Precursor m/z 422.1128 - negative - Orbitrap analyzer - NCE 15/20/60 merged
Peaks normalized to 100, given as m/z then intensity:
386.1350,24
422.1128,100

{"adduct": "[M+Cl]-", "candidate_formulas": "C11H24F2N7O2PS (+4.2 ppm), C20H22FN3O2S (+4.4 ppm), C13H30N3O4PS2 (+4.8 ppm), C12H23F6N3O2S (+4.9 ppm), C12H18FN9O5 (+4.9 ppm); 51 CHNOPSFCl formulas within 5 ppm", "formula": "C20H22FN3O2S", "smiles": "Cn1nc(-c2ccc(F)cc2)cc1C(=O)NCCC(CCO)c1cccs1"}
